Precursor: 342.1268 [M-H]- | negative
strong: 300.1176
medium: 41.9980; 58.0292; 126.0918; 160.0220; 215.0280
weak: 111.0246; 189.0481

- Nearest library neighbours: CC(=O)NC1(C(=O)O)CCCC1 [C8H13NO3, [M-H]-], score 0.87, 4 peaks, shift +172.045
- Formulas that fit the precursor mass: C10H20ClF2N7O2 (+1.7 ppm), C15H23Cl2N5 (+3.0 ppm), C14H17N9S (+3.8 ppm), C18H21N3O2S (-4.0 ppm), C10H22FN5O5S (+4.4 ppm); 31 CHNOPSFCl formulas within 5 ppm
- Based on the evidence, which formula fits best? C18H21N3O2S
- Which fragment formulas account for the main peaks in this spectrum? 300.1176 C16H18N3OS-, 160.0220 C9H6NS-, 58.0292 C2H4NO-
- Compound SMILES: CC(=O)N1CCC(C(=O)NCc2ccnc(-c3cccs3)c2)CC1
- Which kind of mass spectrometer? Orbitrap ID-X
- CE: 45% (normalized)
